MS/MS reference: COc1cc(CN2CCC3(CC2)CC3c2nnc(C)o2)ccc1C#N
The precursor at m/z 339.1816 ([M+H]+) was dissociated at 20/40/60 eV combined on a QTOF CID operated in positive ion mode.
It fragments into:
M/Z | RelativeIntensity | annotation
:--- | :--- | :---
339.1816 | 1.00 | C19H23N4O2+
146.0604 | 0.57 | C9H8NO+
165.1025 | 0.32 | C9H13N2O+
89.0398 | 0.06 | C7H5+
91.0541 | 0.05 | C7H7+
116.0493 | 0.05 | C8H6N+
81.0707 | 0.05 | C6H9+
77.0390 | 0.03 | C6H5+
177.1020 | 0.03 | C10H13N2O+
189.1017 | 0.03 | C11H13N2O+
163.0868 | 0.03 | C9H11N2O+
79.0539 | 0.02 | C6H7+
